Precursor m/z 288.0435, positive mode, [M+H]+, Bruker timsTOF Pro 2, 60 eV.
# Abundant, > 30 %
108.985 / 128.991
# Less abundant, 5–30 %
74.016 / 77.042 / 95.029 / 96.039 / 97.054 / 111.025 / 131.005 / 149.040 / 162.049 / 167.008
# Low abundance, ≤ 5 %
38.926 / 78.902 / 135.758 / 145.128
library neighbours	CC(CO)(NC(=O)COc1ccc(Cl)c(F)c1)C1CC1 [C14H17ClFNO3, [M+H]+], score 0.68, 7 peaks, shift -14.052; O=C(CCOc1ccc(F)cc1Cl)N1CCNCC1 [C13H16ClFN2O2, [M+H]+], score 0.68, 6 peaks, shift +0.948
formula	C12H11ClFNO4
fragments	128.991 C6H3ClF+; 97.054 C5H7NO+; 95.029 C6H4F+
rdbe	7
smiles	C1(NC(=O)COc2ccc(F)cc2Cl)(C(=O)O)CC1
name	1-[2-(2-chloro-4-fluorophenoxy)acetamido]cyclopropane-1-carboxylic acid
